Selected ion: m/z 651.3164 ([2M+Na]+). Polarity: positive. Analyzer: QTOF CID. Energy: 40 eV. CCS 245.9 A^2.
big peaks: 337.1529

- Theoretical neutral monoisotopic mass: 314.1630
- what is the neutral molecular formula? C18H22N2O3
- Write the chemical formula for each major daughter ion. 337.1529 C18H22N2NaO3+
- What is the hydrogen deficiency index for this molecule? 9
